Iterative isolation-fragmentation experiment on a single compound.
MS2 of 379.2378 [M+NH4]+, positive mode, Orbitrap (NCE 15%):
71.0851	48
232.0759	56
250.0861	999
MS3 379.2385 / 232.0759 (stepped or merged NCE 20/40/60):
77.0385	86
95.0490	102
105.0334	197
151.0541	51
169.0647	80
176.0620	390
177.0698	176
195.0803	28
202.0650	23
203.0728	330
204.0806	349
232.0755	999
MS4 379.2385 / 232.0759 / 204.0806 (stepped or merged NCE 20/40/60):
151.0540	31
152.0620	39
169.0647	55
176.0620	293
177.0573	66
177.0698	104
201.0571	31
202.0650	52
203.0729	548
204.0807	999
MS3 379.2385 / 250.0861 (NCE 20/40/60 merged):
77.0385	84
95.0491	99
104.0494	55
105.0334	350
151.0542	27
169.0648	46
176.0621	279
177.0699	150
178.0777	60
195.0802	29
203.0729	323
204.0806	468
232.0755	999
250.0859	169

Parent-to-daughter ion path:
C24H31N2O2+, minus C8H21NO gives C16H10NO+, minus CO gives C15H10N+
C24H31N2O2+, minus C8H19N gives C16H12NO2+
Q: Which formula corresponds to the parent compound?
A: C24H27NO2
Q: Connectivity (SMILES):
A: C(=O)(OCC(CC)CCCC)C(C#N)=C(c1ccccc1)c1ccccc1
Q: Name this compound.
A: Octocrylene
